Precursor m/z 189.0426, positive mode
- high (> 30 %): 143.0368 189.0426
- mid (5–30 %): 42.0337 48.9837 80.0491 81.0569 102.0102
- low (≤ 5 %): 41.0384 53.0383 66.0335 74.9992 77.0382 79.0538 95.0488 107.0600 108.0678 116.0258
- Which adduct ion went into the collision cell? [M+H]+
- Neutral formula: C7H9ClN2O2
- Assign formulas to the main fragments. 143.0368 C6H8ClN2+, 80.0491 C5H6N+
- Structure, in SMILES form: n1c(C)c(Cl)c(C)n1CC(=O)O
- MS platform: Orbitrap ID-X
- Energy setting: merged NCE 20/30/60
